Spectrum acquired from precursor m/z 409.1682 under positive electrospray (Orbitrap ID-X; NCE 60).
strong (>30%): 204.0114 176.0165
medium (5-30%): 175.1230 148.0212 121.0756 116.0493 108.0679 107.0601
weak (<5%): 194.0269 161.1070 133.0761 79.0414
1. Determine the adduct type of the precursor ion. [M+H]+
2. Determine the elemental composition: C22H24N4O2S
3. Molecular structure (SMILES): c1(Oc2cccc(C(=O)N(C)CC3CCN(c4ccncc4)CC3)c2)nccs1
4. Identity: N-methyl-N-{[1-(pyridin-4-yl)piperidin-4-yl]methyl}-3-(1,3-thiazol-2-yloxy)benzamide
